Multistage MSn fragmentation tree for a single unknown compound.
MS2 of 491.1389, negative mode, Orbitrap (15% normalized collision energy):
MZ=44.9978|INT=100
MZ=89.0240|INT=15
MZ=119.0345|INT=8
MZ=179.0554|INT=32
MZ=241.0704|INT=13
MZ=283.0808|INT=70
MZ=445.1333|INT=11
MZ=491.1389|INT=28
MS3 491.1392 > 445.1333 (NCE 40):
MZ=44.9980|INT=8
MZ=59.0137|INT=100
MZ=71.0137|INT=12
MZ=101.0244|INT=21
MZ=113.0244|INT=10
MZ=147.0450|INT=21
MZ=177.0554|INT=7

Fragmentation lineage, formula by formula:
C20H27O14- -(CH2O2)-> C19H25O12-
adduct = [M+HCOO]-
formula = C19H26O12
name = Daphylloside
smiles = COC(=O)C1=COC(OC2OC(CO)C(O)C(O)C2O)C2C(COC(C)=O)=CC(O)C12
main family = Rubiaceae
